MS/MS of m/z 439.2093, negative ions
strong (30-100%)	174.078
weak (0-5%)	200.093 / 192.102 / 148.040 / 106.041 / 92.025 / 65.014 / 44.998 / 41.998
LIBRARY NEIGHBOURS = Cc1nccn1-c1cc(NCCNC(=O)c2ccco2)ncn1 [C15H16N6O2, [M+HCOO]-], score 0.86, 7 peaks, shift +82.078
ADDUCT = [M+HCOO]-
NEUTRAL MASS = 394.2117
CANDIDATE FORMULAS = C21H34N2OS2 (-0.4 ppm), C26H28F2O (+0.7 ppm), C21H26N6O2 (-1.6 ppm), C23H35ClOS (+3.5 ppm), C19H25F3N6 (+4.6 ppm); 36 CHNOPSFCl formulas within 5 ppm
FORMULA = C21H26N6O2
PRECURSOR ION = C22H27N6O4-
SMILES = CCCCOc1ccc(C(=O)NCCNc2cc(-n3ccnc3C)ncn2)cc1
INSTRUMENT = Orbitrap ID-X
COLLISION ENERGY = 60% (normalized)
